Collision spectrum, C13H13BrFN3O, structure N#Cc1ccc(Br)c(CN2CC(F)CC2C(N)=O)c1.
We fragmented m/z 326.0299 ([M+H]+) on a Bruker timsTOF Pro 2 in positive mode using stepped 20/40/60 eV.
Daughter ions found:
mass|rel_int|Annotation
114.034|7|C8H4N+
115.042|24|C8H5N+
193.960|100|C8H5BrN+
281.009|73|C12H11BrFN2+
326.031|20|C13H14BrFN3O+
CCS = 162.1
